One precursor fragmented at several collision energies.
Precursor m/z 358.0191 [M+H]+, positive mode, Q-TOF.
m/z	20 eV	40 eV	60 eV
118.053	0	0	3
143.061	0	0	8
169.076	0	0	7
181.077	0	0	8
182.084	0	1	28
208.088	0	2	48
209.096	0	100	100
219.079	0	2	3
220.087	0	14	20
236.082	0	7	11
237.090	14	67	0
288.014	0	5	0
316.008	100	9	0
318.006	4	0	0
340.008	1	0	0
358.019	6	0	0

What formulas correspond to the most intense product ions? 316.008 C14H11BrN3O+; 236.082 C14H10N3O+; 220.087 C14H10N3+; 208.088 C13H10N3+. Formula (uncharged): C16H12BrN3O2. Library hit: N-[5-bromo-2-(3-hydroxyquinoxalin-2-yl)phenyl]acetamide. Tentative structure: CC(=O)Nc1cc(Br)ccc1-c1nc2ccccc2nc1O.
